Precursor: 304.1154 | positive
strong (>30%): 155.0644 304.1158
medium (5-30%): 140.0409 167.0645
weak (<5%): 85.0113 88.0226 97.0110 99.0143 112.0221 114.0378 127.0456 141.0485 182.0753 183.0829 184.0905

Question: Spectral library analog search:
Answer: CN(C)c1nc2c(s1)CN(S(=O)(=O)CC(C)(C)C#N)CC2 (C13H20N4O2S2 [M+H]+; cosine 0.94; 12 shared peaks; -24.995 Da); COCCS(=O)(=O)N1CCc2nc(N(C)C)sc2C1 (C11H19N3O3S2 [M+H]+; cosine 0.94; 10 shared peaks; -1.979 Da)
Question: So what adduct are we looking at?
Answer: [M+H]+
Question: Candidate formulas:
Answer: C20H17NS (-0.2 ppm), C12H13N7O3 (+0.4 ppm), C12H21N3O2S2 (+2.0 ppm); 41 CHNOPSFCl formulas within 10 ppm
Question: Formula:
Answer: C12H21N3O2S2
Question: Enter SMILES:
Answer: CCCCS(=O)(=O)N1CCc2nc(N(C)C)sc2C1
Question: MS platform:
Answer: Bruker timsTOF Pro 2
Question: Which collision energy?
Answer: stepped 20/40/60 eV
Question: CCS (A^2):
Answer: 171.9
